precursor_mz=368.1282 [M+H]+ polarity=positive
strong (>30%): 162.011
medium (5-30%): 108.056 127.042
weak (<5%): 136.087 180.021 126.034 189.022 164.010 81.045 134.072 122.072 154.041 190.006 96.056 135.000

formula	C19H18ClN5O
smiles	O=C(c1ccc2ccc(Cl)cc2n1)N1CCCN(c2cccnn2)CC1
instrument	Bruker timsTOF Pro 2
collision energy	60 eV
ccs	181.8
